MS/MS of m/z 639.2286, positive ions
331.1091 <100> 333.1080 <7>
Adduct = [2M+Na]+
Formula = C15H20N2O3S
Rdbe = 7
Instrument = Bruker timsTOF Pro 2
Collision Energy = 20 eV
Ccs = 253.4
